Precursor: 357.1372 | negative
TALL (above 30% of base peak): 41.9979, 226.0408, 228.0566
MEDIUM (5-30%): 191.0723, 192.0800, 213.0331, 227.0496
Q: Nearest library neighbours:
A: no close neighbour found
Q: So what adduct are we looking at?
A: [M-H]-
Q: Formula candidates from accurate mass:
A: C15H28F2O3S2 (-0.9 ppm), C11H19FN10OS (-0.9 ppm), C20H23ClN2O2 (-0.9 ppm), C16H21F3N4S (+1.6 ppm), C14H23F4N2O2P (+3.2 ppm); 36 CHNOPSFCl formulas within 5 ppm
Q: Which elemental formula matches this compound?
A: C20H23ClN2O2
Q: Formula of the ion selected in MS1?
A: C20H22ClN2O2-
Q: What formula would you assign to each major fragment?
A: 41.9979 CNO-
Q: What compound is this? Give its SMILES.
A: c12cc(C(C)C(=O)NC(CO)C(C)C)ccc1c1cc(Cl)ccc1[nH]2
Q: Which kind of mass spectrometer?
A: Orbitrap ID-X
Q: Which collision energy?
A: 60% (normalized)
